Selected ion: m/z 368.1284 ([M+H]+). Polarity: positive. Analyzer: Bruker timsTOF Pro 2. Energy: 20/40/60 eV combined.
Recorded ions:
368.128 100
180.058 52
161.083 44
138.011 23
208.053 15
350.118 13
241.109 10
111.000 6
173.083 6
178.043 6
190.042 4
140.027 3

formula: C19H18ClN5O
name: 1-(2-chlorophenyl)-N-[3-(pyridin-2-yl)-1H-pyrazol-4-yl]pyrrolidine-3-carboxamide
smiles: O=C(Nc1c[nH]nc1-c1ccccn1)C1CCN(c2ccccc2Cl)C1
